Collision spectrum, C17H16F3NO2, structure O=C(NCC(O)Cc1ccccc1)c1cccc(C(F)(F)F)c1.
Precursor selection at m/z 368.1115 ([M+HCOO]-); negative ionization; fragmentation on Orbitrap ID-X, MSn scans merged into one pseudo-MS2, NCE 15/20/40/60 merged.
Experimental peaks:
# M/Z,abundance,ion
230.043,100,C10H7F3NO2-
322.105,71,C17H15F3NO2-
145.027,39,C7H4F3-
304.095,29,C17H13F3NO-
84.009,25,C3H2NO2-
91.055,14,C7H7-
44.998,9,
41.998,7,CNO-
